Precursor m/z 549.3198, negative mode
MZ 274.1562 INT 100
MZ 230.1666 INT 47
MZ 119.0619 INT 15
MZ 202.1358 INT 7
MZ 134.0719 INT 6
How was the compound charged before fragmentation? [2M-H]-. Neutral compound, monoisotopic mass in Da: 275.1634. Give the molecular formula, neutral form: C15H21N3O2. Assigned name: 3-[1-(2-cyclopropylpyrimidin-4-yl)piperidin-3-yl]propanoic acid. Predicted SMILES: O=C(O)CCC1CCCN(c2ccnc(C3CC3)n2)C1. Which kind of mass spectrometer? Bruker timsTOF Pro 2. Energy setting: 60 eV. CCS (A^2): 231.4.
